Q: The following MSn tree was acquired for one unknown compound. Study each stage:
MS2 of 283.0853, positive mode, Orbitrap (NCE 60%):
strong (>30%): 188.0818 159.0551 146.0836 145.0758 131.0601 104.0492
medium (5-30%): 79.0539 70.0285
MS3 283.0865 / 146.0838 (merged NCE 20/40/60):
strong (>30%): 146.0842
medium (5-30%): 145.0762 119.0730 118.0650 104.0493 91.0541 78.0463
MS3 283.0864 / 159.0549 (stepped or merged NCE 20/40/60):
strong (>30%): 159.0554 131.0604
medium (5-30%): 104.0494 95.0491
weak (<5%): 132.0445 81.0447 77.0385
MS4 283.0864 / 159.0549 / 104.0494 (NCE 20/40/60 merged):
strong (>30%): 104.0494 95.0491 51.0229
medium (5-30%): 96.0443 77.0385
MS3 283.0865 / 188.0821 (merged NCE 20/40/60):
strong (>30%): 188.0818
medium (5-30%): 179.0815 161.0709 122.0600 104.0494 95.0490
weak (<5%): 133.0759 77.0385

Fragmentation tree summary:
C11H15N4O3S+, minus CH5NO2S gives C10H10N3O+
adduct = [M+H]+
formula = C11H14N4O3S
smiles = n12cncc1ccc(C(=O)NCCS(N)(=O)=O)c2C
